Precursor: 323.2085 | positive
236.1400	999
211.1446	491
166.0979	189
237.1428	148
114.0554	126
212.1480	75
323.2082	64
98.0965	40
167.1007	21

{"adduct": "[M+H]+", "neutral_mass": "322.2005", "candidate_formulas": "C16H26N4O3 (+2.3 ppm), C14H23FN8 (-5.4 ppm), C11H24F2N8O (-9.0 ppm); 17 CHNOPSFCl formulas within 10 ppm", "formula": "C16H26N4O3", "precursor_ion": "C16H27N4O3+", "smiles": "CC(C)c1nc(C2CCCCCN2C(=O)N2CCOCC2)no1", "name": "1-(morpholine-4-carbonyl)-2-[5-(propan-2-yl)-1,2,4-oxadiazol-3-yl]azepane", "instrument": "Bruker timsTOF Pro 2", "collision_energy": "20 eV", "ccs": "176.1"}
